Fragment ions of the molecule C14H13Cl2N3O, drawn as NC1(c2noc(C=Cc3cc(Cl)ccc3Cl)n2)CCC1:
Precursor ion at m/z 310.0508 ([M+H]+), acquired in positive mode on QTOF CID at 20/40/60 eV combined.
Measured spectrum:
136.008 100 C8H5Cl+
170.977 92 C8H5Cl2+
198.972 89
293.025 76 C14H11Cl2N2O+
70.066 45 C4H8N+
135.000 30 C8H4Cl+
99.024 18 C8H3+
281.025 11 C13H11Cl2N2O+
163.006 9
310.051 7 C14H14Cl2N3O+
95.061 5 C5H7N2+
112.087 5 C5H10N3+
197.988 4
215.998 4
